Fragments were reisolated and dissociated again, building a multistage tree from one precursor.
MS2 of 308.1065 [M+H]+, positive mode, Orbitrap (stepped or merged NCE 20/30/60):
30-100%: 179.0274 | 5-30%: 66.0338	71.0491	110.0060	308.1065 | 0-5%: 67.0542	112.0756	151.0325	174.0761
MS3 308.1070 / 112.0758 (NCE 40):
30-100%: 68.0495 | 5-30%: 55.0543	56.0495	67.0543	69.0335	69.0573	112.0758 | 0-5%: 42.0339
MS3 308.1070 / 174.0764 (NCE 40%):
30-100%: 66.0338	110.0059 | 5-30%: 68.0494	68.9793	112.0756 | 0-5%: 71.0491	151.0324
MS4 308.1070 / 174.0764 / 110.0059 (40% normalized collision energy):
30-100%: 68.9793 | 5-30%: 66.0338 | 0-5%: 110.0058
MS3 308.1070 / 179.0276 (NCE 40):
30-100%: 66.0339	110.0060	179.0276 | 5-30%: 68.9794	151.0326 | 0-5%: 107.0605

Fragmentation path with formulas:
C14H18N3O3S+, minus C8H8N2O2S gives C6H10NO+
C14H18N3O3S+, minus C6H11NO2 gives C8H7N2OS+
Question: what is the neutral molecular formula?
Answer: C14H17N3O3S
Question: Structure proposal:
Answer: Cc1nn(C)c2sc(C(=O)N3CCC(CC(=O)O)C3)cc12
